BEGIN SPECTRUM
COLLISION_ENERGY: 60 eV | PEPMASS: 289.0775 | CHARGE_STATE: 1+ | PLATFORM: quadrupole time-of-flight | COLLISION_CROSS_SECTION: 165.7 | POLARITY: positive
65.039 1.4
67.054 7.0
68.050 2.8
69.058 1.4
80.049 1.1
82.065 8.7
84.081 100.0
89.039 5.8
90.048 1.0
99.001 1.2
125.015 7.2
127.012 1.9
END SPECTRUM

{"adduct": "[M+H]+", "neutral_mass": "288.0699", "precursor_ion": "C12H18ClN2O2S+", "diagnostic_ions": "125.015 = chlorobenzyl, 84.081 = tetrahydropyridinium (piperidine type)", "formula": "C12H17ClN2O2S", "smiles": "Cc1cc(Cl)ccc1S(=O)(=O)NC1CCCNC1", "name": "4-chloro-2-methyl-N-(piperidin-3-yl)benzene-1-sulfonamide"}
